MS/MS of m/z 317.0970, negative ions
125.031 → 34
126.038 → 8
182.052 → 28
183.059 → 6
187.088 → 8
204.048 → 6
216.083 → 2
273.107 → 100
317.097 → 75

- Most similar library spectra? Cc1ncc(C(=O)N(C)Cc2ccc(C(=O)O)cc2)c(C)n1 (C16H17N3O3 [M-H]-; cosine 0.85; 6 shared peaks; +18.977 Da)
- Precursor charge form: [M-H]-
- Possible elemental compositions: C16H15F5O (-0.1 ppm), C16H18N2O3S (+1.5 ppm), C12H22F3O2PS (+3.9 ppm), C8H23ClN6OS2 (-6.5 ppm); 64 CHNOPSFCl formulas within 10 ppm
- Elemental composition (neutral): C16H18N2O3S
- Fragment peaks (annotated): 273.107 C15H17N2OS-; 183.059 C8H11N2OS-; 182.052 C8H10N2OS-; 126.038 C6H8NS-; 125.031 C6H7NS-
- Which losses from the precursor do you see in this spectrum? CO2 (carbon dioxide) to 273.107
- Propose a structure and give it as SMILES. CCCc1ncc(C(=O)N(C)Cc2ccc(C(=O)O)cc2)s1
- Which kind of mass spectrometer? Bruker timsTOF Pro 2
- Which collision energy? 20 eV
- Collision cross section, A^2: 189.0
